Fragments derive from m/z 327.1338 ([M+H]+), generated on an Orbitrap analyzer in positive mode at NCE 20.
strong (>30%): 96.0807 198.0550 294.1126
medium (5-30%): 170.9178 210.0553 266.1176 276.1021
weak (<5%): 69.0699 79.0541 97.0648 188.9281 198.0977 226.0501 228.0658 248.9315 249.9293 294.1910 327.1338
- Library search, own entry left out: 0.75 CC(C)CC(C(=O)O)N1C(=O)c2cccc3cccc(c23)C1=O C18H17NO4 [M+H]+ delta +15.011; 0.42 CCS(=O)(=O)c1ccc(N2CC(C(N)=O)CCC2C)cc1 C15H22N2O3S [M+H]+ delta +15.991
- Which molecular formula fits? C18H18N2O4
- What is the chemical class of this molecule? Isoquinolones and derivatives
- Give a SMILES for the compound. O=C(CCCCCN1C(=O)c2cccc3cccc(c23)C1=O)NO
- Which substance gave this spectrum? scriptaid
